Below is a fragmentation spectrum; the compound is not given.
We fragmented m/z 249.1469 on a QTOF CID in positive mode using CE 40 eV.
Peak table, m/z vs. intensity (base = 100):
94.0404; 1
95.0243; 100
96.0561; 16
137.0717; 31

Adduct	[M+H]+
Neutral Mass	248.1386
Precursor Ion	C11H17N6O+
Formula	C11H16N6O
Rdbe	7
Smiles	CC(NC(=O)c1ccn(C(C)C)n1)c1nc[nH]n1
